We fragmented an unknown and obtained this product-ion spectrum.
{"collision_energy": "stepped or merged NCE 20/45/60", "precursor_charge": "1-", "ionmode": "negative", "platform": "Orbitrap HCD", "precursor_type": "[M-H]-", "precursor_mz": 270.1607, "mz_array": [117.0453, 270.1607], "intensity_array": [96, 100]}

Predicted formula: C16H21N3O
Structure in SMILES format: CC1(C)CCC(NC(=O)c2ccc3cncn3c2)CC1
